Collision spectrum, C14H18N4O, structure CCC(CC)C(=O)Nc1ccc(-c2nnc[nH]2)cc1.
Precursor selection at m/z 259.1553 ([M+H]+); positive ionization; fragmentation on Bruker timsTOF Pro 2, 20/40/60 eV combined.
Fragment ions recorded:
92.0496 (119, C6H6N+), 106.0655 (29), 107.0607 (73), 118.0529 (45), 119.0605 (93), 133.0658 (33), 134.0716 (228), 135.0556 (22), 160.0742 (21, C10H10NO+), 161.0826 (550, C8H9N4+), 162.0666 (87), 215.0932 (28, C11H11N4O+), 259.1560 (999, C14H19N4O+)
CCS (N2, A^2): 170.6
